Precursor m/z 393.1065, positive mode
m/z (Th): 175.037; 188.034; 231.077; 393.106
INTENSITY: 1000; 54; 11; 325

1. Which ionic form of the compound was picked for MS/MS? [M+H]+
2. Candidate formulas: C12H21ClF3N4O3P (+0.1 ppm), C17H20F3O5P (-2.1 ppm), C19H15F3N2O4 (+2.1 ppm); 185 CHNOPSFCl formulas within 10 ppm
3. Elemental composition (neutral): C19H15F3N2O4
4. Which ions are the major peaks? 188.034 C10H6NO3+; 175.037 C8H6F3O+
5. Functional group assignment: amide; imide; benzene ring; trifluoromethyl
6. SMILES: CN(Cc1ccc(OC(F)(F)F)cc1)C(=O)c1ccc2c(c1)C(=O)N(C)C2=O
7. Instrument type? Bruker timsTOF Pro 2
8. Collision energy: 20 eV
9. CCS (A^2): 194.5
